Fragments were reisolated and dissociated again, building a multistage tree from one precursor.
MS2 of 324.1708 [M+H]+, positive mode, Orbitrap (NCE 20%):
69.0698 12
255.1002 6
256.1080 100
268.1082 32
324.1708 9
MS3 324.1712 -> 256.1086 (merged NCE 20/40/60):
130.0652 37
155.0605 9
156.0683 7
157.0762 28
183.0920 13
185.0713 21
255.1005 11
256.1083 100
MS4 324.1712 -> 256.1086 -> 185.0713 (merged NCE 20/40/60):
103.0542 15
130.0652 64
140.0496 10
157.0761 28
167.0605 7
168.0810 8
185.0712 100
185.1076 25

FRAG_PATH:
C19H22N3O2+ -(C5H8)-> C14H14N3O2+ -(C3H5NO)-> C11H9N2O+
FORMULA: C19H21N3O2
SMILES: C=CC(C)(C)c1[nH]c2ccccc2c1C=C1NC(=O)C(C)NC1=O
NAME: neoechinulin A
REPORTED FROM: Aspergillus ruber, Aspergillus amstelodami, Aspergillus stellatus and others
